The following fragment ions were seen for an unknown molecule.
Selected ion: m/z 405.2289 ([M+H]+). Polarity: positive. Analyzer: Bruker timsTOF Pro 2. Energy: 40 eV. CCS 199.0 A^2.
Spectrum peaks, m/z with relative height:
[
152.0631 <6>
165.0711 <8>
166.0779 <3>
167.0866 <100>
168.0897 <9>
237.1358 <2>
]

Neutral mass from [M+H]+: 405.2289 - 1.0073 = 404.2216 Da.
Formula: C24H28N4O2, +1.0 ppm, RDBE 13 (one of 77 candidates at 10 ppm).
Diagnostic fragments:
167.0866 C13H11+, loss of C11H18N4O2
165.0711 C13H9+, loss of C11H20N4O2
Fragment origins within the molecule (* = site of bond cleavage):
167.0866 *C(c1ccccc1)c1ccccc1
165.0711 *C(c1ccccc1)c1ccccc1
Hit: 3-{1-[2-(diphenylmethoxy)ethyl]piperidin-3-yl}-1H-pyrazole-4-carboxamide, C24H28N4O2, NC(=O)c1c[nH]nc1C1CCCN(CCOC(c2ccccc2)c2ccccc2)C1
